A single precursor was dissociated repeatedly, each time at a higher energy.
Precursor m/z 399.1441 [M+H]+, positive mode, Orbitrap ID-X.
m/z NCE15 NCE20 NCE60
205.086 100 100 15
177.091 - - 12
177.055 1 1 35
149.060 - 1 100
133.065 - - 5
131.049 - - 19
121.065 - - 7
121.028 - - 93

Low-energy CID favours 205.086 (C12H13O3+), whereas high-energy CID favours 149.060 (C9H9O2+).
1. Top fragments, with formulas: 205.086 C12H13O3+, 177.091 C11H13O2+, 177.055 C10H9O3+, 149.060 C9H9O2+, 131.049 C9H7O+, 121.028 C7H5O2+
2. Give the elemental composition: C22H22O7
3. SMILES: O=C(CCC(=O)OCC(=O)c1ccc2c(c1)OCCO2)c1ccc(OCC)cc1
4. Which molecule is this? 2-(2,3-dihydro-1,4-benzodioxin-6-yl)-2-oxoethyl 4-(4-ethoxyphenyl)-4-oxobutanoate
